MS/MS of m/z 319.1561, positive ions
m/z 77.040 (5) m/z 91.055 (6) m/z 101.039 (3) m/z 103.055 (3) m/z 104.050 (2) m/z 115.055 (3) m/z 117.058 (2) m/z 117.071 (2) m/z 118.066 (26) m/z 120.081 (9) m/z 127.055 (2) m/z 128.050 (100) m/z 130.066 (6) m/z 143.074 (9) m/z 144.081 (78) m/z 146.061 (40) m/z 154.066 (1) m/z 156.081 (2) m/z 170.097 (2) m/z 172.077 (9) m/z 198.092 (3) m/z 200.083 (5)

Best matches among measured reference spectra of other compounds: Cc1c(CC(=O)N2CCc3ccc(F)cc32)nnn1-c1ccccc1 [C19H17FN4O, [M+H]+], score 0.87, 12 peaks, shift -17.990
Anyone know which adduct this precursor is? [M+H]+
Empirical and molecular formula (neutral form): C19H18N4O
Fragment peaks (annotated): 146.061 C9H8NO+; 144.081 C10H10N+; 128.050 C9H6N+; 120.081 C8H10N+; 118.066 C8H8N+
What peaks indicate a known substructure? 91.055 = benzyl/tropylium; 77.040 = phenyl
Compute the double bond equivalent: 13
Structure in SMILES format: Cc1c(CC(=O)N2CCc3ccccc32)nnn1-c1ccccc1
Instrument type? Bruker timsTOF Pro 2
Energy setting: 40 eV
Collision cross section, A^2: 179.5
